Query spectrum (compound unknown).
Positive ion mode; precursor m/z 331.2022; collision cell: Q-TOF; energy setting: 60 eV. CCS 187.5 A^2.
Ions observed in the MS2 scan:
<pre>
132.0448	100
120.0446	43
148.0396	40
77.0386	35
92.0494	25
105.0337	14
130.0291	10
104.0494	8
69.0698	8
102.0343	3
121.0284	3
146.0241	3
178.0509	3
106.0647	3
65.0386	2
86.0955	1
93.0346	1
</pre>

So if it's [M+H]+, the molecule itself is 331.2022 - 1.0073 = 330.1949 Da.
Entry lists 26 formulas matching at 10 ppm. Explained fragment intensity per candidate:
C12H26N8OS -0.3 ppm, 46%
C19H26N2O3 +1.8 ppm, 98%
C13H27N6O2P +4.9 ppm, 46%
C12H23FN8O2 +6.4 ppm, 47%
C15H22N8O +9.9 ppm, 82%
Formula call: C19H26N2O3 | +1.8 ppm | RDBE 8
The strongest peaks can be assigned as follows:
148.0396 C8H6NO2+, loss of C11H21NO
132.0448 C8H6NO+, loss of C11H21NO2
130.0291 C8H4NO+, loss of C11H23NO2
120.0446 C7H6NO+, loss of C12H21NO2
105.0337 C7H5O+, loss of C12H22N2O2; benzoyl
92.0494 C6H6N+, loss of C13H21NO3
77.0386 C6H5+, loss of C13H22N2O3; phenyl
Substructures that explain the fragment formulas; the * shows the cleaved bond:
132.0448 *CC(=O)Nc1ccccc1*
130.0291 *CC(=O)Nc1ccccc1*
105.0337 *C(=O)c1ccccc1*
92.0494 *Nc1ccccc1*
Record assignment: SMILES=O=C(COC1CCCC1)Nc1ccccc1C(=O)NC1CCCC1; formula=C19H26N2O3
